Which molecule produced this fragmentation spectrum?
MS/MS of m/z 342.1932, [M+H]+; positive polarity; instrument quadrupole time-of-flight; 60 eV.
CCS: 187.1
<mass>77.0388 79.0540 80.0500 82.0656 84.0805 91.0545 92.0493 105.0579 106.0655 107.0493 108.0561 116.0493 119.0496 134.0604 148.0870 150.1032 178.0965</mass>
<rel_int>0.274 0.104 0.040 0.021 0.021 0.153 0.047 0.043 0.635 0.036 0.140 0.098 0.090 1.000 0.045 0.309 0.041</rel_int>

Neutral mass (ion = [M+H]+): 342.1932 - 1.0073 = 341.1859 Da.
Formula: C18H23N5O2, +2.2 ppm, RDBE 10 (one of 32 candidates at 10 ppm).
Can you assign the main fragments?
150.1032 C8H12N3+, loss of C10H12N2O2
134.0604 C8H8NO+, loss of C10H16N4O
106.0655 C7H8N+, loss of C11H16N4O2
91.0545 C7H7+, loss of C11H17N5O2; benzyl/tropylium
77.0388 C6H5+, loss of C12H19N5O2; phenyl
Observed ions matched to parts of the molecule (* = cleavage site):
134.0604 *Cc1cccc(C(N)=O)c1
91.0545 *Cc1cccc(*)c1
77.0388 *c1cccc(*)c1
The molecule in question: 3-({methyl[1-(1-methyl-1H-pyrazol-4-yl)-2-oxopiperidin-3-yl]amino}methyl)benzamide (C18H23N5O2), SMILES C1(N(C)Cc2cccc(C(N)=O)c2)CCCN(c2cnn(C)c2)C1=O.
